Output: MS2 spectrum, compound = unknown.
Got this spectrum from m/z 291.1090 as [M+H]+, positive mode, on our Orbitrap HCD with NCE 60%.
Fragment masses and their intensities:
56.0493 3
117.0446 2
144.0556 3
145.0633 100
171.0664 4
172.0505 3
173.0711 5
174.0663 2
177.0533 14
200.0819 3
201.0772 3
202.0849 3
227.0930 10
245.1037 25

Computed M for [M+H]+: 291.1090 - 1.0073 = 290.1017
With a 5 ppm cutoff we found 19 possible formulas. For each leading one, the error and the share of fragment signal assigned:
C13H14N4O4 +0.8 ppm, 100%
C9H19FO9 +1.4 ppm, 24%
C11H16F2N4OS +1.5 ppm, 58%
C13H22O3S2 +2.4 ppm, 23%
C14H10N8 -3.9 ppm, 62%
The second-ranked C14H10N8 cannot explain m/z 245.1037, whereas C13H14N4O4 assigns it as C12H13N4O2+.
Best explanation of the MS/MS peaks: C13H14N4O4 (+0.8 ppm, RDBE 9).
What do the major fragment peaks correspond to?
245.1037 C12H13N4O2+, loss of formic acid (or H2O + CO) (CH2O2)
227.0930 C12H11N4O+, loss of CH4O3
201.0772 C10H9N4O+, loss of C3H6O3
173.0711 C10H9N2O+, loss of C3H6N2O3
171.0664 C9H7N4+, loss of C4H8O4
145.0633 C8H7N3+, loss of C5H8NO4
56.0493 C3H6N+, loss of C10H9N3O4
Pretty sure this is CC(O)(CNC(=O)c1ccc(-n2ccnc2)nc1)C(=O)O - formula checks out as C13H14N4O4.
